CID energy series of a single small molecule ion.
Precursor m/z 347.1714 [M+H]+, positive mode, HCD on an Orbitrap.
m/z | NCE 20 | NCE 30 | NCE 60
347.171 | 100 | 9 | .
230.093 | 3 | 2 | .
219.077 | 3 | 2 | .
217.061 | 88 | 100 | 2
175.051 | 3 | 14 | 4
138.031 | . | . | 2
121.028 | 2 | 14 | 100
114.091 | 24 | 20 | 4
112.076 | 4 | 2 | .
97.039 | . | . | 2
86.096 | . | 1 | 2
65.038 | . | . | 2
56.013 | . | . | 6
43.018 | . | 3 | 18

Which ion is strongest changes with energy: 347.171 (C17H23N4O4+) at the low end, 121.028 (C7H5O2+) at the high end.
formula: C17H22N4O4
smiles: Cc1nc(COc2ccccc2C(=O)NCC2CN(C)CCO2)no1
